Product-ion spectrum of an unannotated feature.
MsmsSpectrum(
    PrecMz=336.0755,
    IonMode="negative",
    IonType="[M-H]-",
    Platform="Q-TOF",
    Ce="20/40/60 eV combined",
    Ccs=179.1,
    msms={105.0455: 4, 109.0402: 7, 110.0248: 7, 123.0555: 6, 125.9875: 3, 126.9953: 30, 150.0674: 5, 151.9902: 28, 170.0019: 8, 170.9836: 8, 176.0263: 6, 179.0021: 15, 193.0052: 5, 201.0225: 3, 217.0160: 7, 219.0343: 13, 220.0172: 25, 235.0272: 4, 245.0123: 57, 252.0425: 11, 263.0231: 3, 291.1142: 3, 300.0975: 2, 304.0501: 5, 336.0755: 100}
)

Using [M-H]-, the arithmetic 336.0755 + 1.0073 gives 337.0828 Da for M.
Of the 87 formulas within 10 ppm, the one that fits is C15H16ClN3O4 (-0.5 ppm, RDBE 9).
Peak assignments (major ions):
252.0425 C12H11ClNO3-, loss of C3H4N2O
245.0123 C12H6ClN2O2-, loss of C3H9NO2
220.0172 C11H7ClNO2-, loss of C4H8N2O2
170.0019 C7H5ClNO2-, loss of C8H10N2O2
151.9902 C7H3ClNO-, loss of C8H12N2O3
150.0674 C7H8N3O-, loss of C8H7ClO3
126.9953 C6H4ClO-, loss of C9H11N3O3
123.0555 C6H7N2O-, loss of C9H8ClNO3
109.0402 C5H5N2O-, loss of C10H10ClNO3
Fragments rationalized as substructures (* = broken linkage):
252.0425 *C1CC(OC)CN1C(=O)c1ccc(Cl)cc1O
220.0172 *C1CC(*)N(C(=O)c2ccc(Cl)cc2O)C1
170.0019 *N(*)C(=O)c1ccc(Cl)cc1O
150.0674 *C1CC(c2nc(C)no2)N(*)C1
Candidate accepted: COC1CC(c2nc(C)no2)N(C(=O)c2ccc(Cl)cc2O)C1, C15H16ClN3O4.
